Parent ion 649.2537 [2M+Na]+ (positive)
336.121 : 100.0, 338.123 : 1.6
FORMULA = C18H19NO4
FRAGMENTS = 336.121 C18H19NNaO4+
INSTRUMENT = Bruker timsTOF Pro 2
COLLISION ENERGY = 40 eV
CCS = 243.3
